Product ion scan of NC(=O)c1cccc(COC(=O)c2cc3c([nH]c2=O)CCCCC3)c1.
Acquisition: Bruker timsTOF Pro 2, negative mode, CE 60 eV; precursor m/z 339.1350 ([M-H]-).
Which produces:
| mz | Rel. Int. | assignment |
| :-: | :-: | :-: |
| 108.045 | 8 | C6H6NO- |
| 120.046 | 5 | C7H6NO- |
| 132.045 | 4 | C8H6NO- |
| 134.061 | 9 | C8H8NO- |
| 144.046 | 4 | C9H6NO- |
| 160.077 | 19 | C10H10NO- |
| 162.092 | 100 | C10H12NO- |
| 206.082 | 2 | C11H12NO3- |
CCS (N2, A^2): 185.4
